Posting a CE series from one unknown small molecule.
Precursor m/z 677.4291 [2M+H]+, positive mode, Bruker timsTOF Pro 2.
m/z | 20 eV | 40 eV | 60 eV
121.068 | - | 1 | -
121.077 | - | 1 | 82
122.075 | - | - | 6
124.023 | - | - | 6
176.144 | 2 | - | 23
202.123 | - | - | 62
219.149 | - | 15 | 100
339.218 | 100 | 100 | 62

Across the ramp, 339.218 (C20H27N4O+) is the base peak at the low end and 219.149 (C13H19N2O+) at the high end.
formula: C20H26N4O
smiles: O=C(NC1CCc2cn[nH]c2C1)c1ccc(N2CCCCCC2)cc1
name: 4-(azepan-1-yl)-N-(4,5,6,7-tetrahydro-1H-indazol-6-yl)benzamide
